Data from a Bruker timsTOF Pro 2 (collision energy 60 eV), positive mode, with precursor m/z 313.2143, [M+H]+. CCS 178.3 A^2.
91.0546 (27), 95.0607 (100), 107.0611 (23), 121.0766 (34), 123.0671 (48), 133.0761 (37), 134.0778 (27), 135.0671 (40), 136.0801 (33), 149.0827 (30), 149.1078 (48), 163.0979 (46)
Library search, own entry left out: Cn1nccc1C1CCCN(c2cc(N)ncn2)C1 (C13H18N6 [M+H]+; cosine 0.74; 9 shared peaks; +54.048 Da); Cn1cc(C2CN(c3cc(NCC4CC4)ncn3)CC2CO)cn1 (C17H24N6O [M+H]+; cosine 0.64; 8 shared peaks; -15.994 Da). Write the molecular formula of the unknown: C17H24N6. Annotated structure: Cn1nccc1C1CCCN(c2cc(NCC3CC3)ncn2)C1.
